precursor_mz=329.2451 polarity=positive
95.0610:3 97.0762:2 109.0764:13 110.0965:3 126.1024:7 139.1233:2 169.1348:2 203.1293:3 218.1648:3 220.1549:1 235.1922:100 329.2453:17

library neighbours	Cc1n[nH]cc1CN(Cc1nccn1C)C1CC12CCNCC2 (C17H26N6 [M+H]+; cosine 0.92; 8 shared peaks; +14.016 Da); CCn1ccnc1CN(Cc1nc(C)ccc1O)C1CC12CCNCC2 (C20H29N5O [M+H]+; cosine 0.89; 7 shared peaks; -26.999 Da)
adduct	[M+H]+
formula	C18H28N6
fragments	235.1922 C13H23N4+; 126.1024 C6H12N3+; 109.0764 C6H9N2+
smiles	CCn1ccnc1CN(Cc1c[nH]nc1C)C1CC12CCNCC2
instrument	Bruker timsTOF Pro 2
collision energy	20 eV
ccs	275.6
